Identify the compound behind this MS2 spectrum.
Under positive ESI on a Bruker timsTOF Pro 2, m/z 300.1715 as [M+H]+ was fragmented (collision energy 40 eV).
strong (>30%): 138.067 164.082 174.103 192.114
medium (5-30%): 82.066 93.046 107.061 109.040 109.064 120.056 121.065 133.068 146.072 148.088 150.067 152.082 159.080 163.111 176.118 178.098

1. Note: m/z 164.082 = C8H10N3O+
2. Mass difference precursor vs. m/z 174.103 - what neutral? C7H10O2
3. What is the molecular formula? C17H21N3O2
4. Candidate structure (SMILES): Cc1ccc(OC2CCN(c3nccc(CO)n3)CC2)cc1
